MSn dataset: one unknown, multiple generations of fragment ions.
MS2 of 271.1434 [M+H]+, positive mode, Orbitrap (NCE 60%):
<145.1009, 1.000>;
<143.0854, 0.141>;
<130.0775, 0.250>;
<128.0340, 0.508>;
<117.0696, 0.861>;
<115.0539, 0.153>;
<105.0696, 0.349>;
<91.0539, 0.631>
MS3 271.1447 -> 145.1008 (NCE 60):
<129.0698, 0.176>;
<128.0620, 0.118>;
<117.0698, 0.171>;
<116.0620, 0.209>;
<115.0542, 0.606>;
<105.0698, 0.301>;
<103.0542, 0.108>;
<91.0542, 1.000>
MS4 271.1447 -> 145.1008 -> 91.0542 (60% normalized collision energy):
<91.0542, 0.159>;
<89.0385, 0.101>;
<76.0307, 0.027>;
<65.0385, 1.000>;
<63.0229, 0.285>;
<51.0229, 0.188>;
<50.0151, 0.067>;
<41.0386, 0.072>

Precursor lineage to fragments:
C16H19N2O2+ -(C5H6N2O2)-> C11H13+ -(C4H6)-> C7H7+
Q: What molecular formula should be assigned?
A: C16H18N2O2
Q: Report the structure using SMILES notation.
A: Cc1cc(C(=O)NC2(C)CCCc3ccccc32)no1
